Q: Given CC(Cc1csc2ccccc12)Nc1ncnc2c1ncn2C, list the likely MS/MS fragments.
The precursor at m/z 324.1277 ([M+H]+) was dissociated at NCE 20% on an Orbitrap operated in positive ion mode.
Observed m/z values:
150.0773, 49 C6H8N5+
175.0576, 50 C11H11S+
176.0930, 100 C8H10N5+
324.1274, 78 C17H18N5S+
